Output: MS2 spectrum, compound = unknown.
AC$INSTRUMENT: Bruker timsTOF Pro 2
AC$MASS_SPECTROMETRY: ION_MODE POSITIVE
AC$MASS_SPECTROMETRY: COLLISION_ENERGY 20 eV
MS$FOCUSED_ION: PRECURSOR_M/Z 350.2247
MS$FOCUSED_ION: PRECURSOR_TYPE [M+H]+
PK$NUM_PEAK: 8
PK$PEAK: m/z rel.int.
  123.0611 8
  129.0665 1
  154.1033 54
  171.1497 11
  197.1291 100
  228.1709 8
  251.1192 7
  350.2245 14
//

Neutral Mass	349.2166
Precursor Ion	C19H29FN3O2+
Fragments	197.1291 C10H17N2O2+, 171.1497 C9H19N2O+, 154.1033 C9H13FN+
Formula	C19H28FN3O2
Rdbe	7
Groups	amide; urea; benzene ring; aryl fluoride
Smiles	CC(c1ccccc1F)N(C)C(=O)NCCC(=O)N1CCCCCC1
